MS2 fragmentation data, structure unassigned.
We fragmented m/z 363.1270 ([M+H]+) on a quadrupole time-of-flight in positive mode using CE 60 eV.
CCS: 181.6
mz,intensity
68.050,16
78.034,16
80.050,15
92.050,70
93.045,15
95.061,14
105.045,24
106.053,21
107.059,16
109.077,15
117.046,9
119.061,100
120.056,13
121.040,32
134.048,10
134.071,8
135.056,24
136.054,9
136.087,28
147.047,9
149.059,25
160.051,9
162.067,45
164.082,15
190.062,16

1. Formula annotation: C17H16F2N4O3
2. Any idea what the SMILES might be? Cn1nc(-c2ccco2)cc1NC(=O)NCc1cccc(OC(F)F)c1
